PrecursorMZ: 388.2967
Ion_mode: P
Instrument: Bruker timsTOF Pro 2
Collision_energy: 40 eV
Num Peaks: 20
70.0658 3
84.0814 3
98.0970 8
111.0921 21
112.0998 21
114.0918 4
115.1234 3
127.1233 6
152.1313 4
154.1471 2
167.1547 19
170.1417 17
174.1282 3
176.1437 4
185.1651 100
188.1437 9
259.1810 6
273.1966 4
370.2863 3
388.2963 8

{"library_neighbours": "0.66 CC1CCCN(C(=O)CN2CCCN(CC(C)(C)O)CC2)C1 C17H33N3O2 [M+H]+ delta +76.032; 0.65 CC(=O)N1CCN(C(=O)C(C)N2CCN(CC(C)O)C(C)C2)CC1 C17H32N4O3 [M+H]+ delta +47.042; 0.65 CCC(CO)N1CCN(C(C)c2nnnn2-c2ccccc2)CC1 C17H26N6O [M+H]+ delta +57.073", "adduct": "[M+H]+", "candidate_formulas": "C16H37N9S (+0.4 ppm), C23H37N3O2 (+2.2 ppm), C18H35F2N7 (-7.2 ppm), C20H38F5N (-7.8 ppm); 15 CHNOPSFCl formulas within 10 ppm", "formula": "C23H37N3O2", "precursor_ion": "C23H38N3O2+", "smiles": "CC1CN(CC(=O)N2CCC(Cc3ccccc3)CC2)CCN1CC(C)(C)O", "name": "1-(4-benzylpiperidin-1-yl)-2-[4-(2-hydroxy-2-methylpropyl)-3-methylpiperazin-1-yl]ethan-1-one"}
